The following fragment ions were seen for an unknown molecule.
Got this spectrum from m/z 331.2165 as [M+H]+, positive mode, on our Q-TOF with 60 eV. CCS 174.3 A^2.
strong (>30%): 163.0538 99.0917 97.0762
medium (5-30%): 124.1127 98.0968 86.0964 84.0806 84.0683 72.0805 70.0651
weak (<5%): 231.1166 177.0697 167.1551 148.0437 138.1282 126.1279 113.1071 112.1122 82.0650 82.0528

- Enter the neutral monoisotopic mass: 330.2089
- What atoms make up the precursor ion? C15H31N4O2S+
- The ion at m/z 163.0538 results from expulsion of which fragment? C10H20N2
- Formula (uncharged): C15H30N4O2S
- Anyone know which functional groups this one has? tertiary amine, sulfonamide, piperidine, piperazine
- Report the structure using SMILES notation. CN1CCN(S(=O)(=O)N2CCC(N3CCCCC3)CC2)CC1
